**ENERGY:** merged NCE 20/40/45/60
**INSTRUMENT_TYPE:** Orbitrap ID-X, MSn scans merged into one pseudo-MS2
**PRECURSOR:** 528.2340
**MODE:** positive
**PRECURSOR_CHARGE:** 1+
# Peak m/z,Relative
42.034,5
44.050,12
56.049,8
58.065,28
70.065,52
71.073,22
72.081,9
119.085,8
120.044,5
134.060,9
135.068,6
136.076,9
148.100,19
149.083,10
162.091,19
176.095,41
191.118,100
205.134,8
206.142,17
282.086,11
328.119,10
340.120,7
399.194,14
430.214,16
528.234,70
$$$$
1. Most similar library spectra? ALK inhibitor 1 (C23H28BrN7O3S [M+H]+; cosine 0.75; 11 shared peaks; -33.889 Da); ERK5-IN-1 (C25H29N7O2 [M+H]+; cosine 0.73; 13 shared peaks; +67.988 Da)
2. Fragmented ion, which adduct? [M+H]+
3. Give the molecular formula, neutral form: C26H28F3N7O2
4. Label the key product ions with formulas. 191.118 C11H15N2O+, 162.091 C10H12NO+, 71.073 C4H9N+, 70.065 C4H8N+, 58.065 C3H8N+
5. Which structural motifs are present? lactam, methoxy, tertiary amine, aniline nitrogen, benzene ring, piperazine, pyrimidine
6. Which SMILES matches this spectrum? COc1cc(N2CCN(C)CC2)ccc1Nc1ncc2c(n1)N(C)c1ccccc1C(=O)N2CC(F)(F)F
7. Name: DCLK1-IN-1
